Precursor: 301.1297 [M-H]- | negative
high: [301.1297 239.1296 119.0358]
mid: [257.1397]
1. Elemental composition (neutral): C15H18N4O3
2. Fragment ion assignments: 257.1397 C14H17N4O-; 239.1296 C14H15N4-; 119.0358 C5H3N4-
3. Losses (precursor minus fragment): CO2 (carbon dioxide) to 257.1397
4. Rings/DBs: 9
5. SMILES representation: C1CC(C(=O)O)OC1C1CCN(c2ncncc2C#N)CC1
6. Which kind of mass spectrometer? Orbitrap ID-X
7. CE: NCE 30
